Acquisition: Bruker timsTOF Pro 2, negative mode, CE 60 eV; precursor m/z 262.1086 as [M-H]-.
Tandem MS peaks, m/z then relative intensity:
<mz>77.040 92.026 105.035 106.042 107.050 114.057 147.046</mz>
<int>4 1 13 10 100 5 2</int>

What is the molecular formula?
C14H17NO4
Putative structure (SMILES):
C1CC(C(=O)O)N(C(=O)COc2ccc(C)cc2)C1
